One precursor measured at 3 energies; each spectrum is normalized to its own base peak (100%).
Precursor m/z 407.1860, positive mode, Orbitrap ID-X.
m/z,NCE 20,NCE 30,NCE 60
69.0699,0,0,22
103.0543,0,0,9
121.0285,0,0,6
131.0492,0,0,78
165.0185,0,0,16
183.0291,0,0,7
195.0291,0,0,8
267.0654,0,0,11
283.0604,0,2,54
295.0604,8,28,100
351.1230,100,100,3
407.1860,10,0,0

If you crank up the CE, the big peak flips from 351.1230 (C21H19O5+) to 295.0604 (C17H11O5+).
Which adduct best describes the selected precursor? [M+H]+. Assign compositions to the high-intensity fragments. 351.1230 C21H19O5+, 295.0604 C17H11O5+, 283.0604 C16H11O5+, 267.0654 C16H11O4+, 69.0699 C5H9+. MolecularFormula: C25H26O5. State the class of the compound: Phenylpropanoids and polyketides > Isoflavonoids > Isoflav-2-enes. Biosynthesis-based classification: Shikimates and Phenylpropanoids > Isoflavonoids. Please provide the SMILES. CC(C)=CCc1cc(-c2coc3c(CC=C(C)C)c(O)cc(O)c3c2=O)ccc1O. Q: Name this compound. isolupalbigenin. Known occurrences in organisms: Lupinus luteus, Ulex parviflorus, Ulex airensis, among others.
